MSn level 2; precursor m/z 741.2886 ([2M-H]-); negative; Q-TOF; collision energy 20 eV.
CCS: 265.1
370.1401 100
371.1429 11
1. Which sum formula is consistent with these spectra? C19H21N3O5
2. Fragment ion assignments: 370.1401 C19H20N3O5-
